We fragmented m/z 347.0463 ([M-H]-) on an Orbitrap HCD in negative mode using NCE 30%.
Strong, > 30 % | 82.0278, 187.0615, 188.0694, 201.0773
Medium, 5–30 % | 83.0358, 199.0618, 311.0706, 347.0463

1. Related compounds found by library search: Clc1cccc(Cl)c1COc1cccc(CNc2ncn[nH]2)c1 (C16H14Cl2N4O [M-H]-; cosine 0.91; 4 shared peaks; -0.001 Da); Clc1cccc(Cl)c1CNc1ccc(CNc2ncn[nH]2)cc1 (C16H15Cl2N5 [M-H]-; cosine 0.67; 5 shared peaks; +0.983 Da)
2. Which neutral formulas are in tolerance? C16H14Cl2N4O (-2.6 ppm), C12H17N2O6PS (-2.6 ppm), C11H11ClF2N6O3 (-3.9 ppm); 65 CHNOPSFCl formulas within 5 ppm
3. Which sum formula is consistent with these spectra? C16H14Cl2N4O
4. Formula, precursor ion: C16H13Cl2N4O-
5. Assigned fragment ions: 311.0706 C16H12ClN4O-, 201.0773 C10H9N4O-, 188.0694 C9H8N4O-, 187.0615 C9H7N4O-, 83.0358 C2H3N4-, 82.0278 C2H2N4-
6. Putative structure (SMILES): Clc1ccc(COc2cccc(CNc3ncn[nH]3)c2)c(Cl)c1
